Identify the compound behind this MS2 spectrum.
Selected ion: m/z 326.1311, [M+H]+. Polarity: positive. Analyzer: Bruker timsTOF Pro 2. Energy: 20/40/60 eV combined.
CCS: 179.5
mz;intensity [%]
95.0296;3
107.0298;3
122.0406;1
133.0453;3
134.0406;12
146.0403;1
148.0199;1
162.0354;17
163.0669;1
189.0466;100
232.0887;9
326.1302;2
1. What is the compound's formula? C18H16FN3O2
2. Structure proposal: O=C(NCCOc1ccccc1)c1c[nH]nc1-c1ccc(F)cc1
